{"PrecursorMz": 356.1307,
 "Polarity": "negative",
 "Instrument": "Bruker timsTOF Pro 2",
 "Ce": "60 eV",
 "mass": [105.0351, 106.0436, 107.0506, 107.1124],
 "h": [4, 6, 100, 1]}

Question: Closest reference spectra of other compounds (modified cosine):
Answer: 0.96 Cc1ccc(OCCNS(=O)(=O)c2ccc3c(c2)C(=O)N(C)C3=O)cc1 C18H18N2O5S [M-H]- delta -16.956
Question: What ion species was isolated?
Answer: [M-H]-
Question: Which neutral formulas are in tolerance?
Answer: C20H20FNO4 (+1.0 ppm), C8H20F5N7OS (+2.7 ppm), C17H24FNO4S (-8.5 ppm), C7H20ClF4N9O (-10.0 ppm); 69 CHNOPSFCl formulas within 10 ppm
Question: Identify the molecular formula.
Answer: C20H20FNO4
Question: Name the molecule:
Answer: 3-fluoro-4-[4-(4-methylphenoxy)piperidine-1-carbonyl]benzoic acid
Question: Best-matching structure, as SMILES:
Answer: Cc1ccc(OC2CCN(C(=O)c3ccc(C(=O)O)cc3F)CC2)cc1
